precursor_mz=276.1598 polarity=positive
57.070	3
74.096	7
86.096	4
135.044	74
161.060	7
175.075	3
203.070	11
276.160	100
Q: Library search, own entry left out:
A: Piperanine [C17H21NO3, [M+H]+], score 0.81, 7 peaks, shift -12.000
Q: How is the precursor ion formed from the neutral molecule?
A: [M+H]+
Q: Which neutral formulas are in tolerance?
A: C9H21N7OS (-1.1 ppm), C16H21NO3 (+1.4 ppm), C14H23F2NS (+2.2 ppm); 5 CHNOPSFCl formulas within 5 ppm
Q: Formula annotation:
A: C16H21NO3
Q: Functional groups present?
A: amide; benzene ring
Q: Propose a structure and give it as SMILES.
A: CC(C)CNC(=O)C=CCCc1ccc2c(c1)OCO2
Q: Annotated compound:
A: 4,5-Dihydropiperlonguminine
Q: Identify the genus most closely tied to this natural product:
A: Piper
Q: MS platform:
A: Orbitrap ID-X
Q: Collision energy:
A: NCE 20
